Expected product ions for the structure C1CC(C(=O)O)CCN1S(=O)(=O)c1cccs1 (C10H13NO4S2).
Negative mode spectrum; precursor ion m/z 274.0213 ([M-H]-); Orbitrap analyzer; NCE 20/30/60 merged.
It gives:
63.962 14 O2S-
64.970 16 HO2S-
77.965 13 NO2S-
81.988 4 C4H2S-
82.066 3 C5H8N-
82.996 100 C4H3S-
96.999 3 C4H3NS-
146.957 54 C4H3O2S2-
161.968 29 C4H4NO2S2-
230.031 89 C9H12NO2S2-
274.020 80 C10H12NO4S2-
